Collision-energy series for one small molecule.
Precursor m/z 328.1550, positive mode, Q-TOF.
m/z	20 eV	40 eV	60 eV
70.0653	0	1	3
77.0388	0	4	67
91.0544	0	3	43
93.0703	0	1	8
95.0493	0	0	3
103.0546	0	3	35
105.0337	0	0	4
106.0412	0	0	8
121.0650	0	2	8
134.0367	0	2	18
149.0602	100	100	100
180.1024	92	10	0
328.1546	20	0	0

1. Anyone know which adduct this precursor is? [M+H]+
2. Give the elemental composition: C19H21NO4
3. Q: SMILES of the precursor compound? CCc1ccc(C(=O)N(C)CC2COc3ccccc3O2)c(O)c1
